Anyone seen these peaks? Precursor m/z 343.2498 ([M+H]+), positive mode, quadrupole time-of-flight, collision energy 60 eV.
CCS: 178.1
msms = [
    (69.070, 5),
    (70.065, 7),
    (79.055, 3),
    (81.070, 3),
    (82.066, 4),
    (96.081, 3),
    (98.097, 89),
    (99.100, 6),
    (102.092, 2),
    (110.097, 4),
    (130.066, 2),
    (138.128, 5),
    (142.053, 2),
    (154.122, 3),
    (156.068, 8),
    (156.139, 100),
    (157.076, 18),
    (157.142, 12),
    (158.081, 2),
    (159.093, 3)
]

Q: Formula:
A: C20H30N4O
Q: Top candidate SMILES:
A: Cc1nc2ccccc2nc1CN(C)CC1CCN(CC(C)O)CC1
